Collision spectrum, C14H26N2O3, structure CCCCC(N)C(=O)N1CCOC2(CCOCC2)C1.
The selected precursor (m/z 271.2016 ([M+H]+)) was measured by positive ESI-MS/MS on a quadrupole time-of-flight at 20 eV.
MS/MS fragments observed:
BIG PEAKS (> 30 %): 86.0964, 158.1181, 271.2018 | MID-SIZE PEAKS (5–30 %): 186.1130 | SMALL PEAKS (≤ 5 %): 97.0647
Collision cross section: 168.6
